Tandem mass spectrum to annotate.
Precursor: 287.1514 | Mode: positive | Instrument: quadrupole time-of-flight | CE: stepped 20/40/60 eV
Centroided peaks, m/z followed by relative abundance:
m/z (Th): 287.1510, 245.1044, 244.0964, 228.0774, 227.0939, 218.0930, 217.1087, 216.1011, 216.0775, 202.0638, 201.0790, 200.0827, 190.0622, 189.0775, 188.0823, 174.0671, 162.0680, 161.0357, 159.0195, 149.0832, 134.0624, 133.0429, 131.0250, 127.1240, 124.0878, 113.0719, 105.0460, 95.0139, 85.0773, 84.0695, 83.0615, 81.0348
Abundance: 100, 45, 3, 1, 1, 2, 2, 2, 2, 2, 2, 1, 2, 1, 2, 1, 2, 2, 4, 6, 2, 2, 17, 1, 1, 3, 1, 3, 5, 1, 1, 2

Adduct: [M+H]+
Formula: C15H18N4O2
Smiles: CC(C)N1CCN(c2oc(-c3ccco3)nc2C#N)CC1
